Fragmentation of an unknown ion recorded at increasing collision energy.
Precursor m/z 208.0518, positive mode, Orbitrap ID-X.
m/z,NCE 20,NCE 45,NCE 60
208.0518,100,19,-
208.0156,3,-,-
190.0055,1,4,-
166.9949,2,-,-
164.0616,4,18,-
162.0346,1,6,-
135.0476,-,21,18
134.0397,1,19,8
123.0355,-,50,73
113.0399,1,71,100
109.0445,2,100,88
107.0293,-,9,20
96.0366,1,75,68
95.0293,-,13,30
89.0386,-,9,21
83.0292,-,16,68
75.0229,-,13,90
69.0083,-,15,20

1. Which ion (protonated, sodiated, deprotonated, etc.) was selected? [M+H]+
2. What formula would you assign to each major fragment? 164.0616 C8H7FN3+, 109.0445 C7H6F+, 96.0366 C6H5F+, 95.0293 C6H4F+, 75.0229 C6H3+
3. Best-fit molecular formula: C9H6FN3O2
4. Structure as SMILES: O=C(O)c1cnnn1-c1cccc(F)c1
5. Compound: 1-(3-fluorophenyl)-1H-1,2,3-triazole-5-carboxylic acid
